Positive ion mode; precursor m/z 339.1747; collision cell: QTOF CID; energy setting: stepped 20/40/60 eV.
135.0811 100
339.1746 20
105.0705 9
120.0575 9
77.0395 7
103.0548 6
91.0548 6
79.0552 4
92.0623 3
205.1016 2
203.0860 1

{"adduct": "[M+H]+", "candidate_formulas": "C12H21F3N6O2 (-1.1 ppm), C17H26N2O3S (+3.0 ppm), C15H28FO5P (+4.7 ppm); 42 CHNOPSFCl formulas within 10 ppm", "formula": "C17H26N2O3S", "precursor_ion": "C17H27N2O3S+", "fragments": "135.0811 C9H11O+, 120.0575 C8H8O+, 105.0705 C8H9+", "name": "1-[(3-methoxy-4-methylphenyl)methyl]-3-(pyrrolidine-1-sulfonyl)pyrrolidine", "smiles": "COc1cc(CN2CCC(S(=O)(=O)N3CCCC3)C2)ccc1C"}
